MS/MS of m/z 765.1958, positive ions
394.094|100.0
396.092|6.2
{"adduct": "[2M+Na]+", "formula": "C19H18ClN3O3", "instrument": "Bruker timsTOF Pro 2", "collision_energy": "20 eV", "ccs": "266.6"}
